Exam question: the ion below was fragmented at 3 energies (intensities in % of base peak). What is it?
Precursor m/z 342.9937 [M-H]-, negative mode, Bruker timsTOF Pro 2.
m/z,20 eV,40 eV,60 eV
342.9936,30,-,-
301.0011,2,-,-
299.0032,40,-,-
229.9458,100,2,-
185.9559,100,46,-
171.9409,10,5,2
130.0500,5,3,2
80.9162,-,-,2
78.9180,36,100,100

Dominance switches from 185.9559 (C6H5BrNO-) to 78.9180 (Br-) across the collision energy range.
{"formula": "C12H13BrN2O5", "smiles": "O=C(O)C1COCCN1C(=O)Cn1cc(Br)ccc1=O"}
